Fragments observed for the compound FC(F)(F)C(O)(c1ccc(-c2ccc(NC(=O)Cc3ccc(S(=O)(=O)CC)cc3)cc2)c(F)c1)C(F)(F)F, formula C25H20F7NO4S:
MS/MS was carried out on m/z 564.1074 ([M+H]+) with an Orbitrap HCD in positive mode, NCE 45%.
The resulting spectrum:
mz,intensity
139.021,100
107.049,64
91.054,44
187.079,34
